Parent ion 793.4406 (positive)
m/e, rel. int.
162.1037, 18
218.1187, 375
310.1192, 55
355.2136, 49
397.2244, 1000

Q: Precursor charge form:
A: [2M+H]+
Q: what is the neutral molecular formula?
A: C22H28N4O3
Q: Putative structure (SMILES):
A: Cc1nnc(C23CCC2CCN3C(=O)c2ccc(C(=O)NCC(C)(C)C)cc2)o1
Q: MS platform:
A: Bruker timsTOF Pro 2
Q: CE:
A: 20/40/60 eV combined
Q: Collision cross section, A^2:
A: 287.9
